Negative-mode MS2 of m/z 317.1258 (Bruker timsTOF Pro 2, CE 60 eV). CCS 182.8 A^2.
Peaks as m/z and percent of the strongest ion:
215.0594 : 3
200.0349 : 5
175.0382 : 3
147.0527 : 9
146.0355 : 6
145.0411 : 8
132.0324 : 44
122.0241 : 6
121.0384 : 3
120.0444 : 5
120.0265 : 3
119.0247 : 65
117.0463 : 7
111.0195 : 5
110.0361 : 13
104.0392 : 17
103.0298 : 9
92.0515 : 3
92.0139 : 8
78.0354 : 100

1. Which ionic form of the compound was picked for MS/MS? [M-H]-
2. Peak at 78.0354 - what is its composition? C5H4N-
3. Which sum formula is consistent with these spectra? C15H18N4O4
4. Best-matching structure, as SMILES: n1oc(C(C)NC(=O)c2ccnc(C(=O)O)c2)nc1C(C)(C)C
